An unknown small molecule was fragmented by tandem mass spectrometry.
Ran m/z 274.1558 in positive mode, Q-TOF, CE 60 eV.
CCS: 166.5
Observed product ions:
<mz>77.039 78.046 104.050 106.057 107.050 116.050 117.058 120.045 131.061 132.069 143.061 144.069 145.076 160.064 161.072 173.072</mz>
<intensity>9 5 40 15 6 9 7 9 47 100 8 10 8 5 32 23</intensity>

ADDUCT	[M+H]+
FORMULA	C15H19N3O2
NAME	N,N-diethyl-2-[3-(1H-imidazol-1-yl)phenoxy]acetamide
SMILES	CCN(CC)C(=O)COc1cccc(-n2ccnc2)c1
